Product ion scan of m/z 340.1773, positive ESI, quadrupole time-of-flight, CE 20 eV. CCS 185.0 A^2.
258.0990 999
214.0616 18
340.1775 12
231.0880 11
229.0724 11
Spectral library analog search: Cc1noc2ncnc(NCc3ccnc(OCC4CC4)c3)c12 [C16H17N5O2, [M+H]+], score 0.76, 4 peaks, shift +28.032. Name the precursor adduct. [M+H]+. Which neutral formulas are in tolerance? C15H30FNO2S2 (-0.5 ppm), C18H21N5O2 (+1.5 ppm), C13H27FN3O4P (-6.8 ppm); 34 CHNOPSFCl formulas within 10 ppm. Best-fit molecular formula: C18H21N5O2. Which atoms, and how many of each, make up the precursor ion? C18H22N5O2+. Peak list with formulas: 258.0990 C12H12N5O2+. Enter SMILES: c1nc(NCc2ccnc(OC3CCCCC3)c2)c2c(C)noc2n1. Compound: N-{[2-(cyclohexyloxy)pyridin-4-yl]methyl}-3-methyl-[1,2]oxazolo[5,4-d]pyrimidin-4-amine.
